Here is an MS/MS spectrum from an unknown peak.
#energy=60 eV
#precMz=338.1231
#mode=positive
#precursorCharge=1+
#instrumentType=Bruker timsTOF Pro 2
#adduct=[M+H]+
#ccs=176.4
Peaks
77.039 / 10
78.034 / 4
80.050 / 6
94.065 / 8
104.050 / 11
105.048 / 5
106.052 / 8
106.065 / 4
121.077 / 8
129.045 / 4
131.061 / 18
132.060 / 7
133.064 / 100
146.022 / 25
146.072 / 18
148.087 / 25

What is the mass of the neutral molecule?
337.1150
Note: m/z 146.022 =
C6H3F3N+
What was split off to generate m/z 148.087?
C7H5F3N2O
Anyone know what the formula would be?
C15H14F3N5O
Ring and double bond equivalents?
10
What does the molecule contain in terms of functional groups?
amide; aniline nitrogen; pyridine; pyrrolidine; trifluoromethyl
Inferred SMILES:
Nc1ccc(C2CCCN2C(=O)c2ccc(C(F)(F)F)cn2)nn1
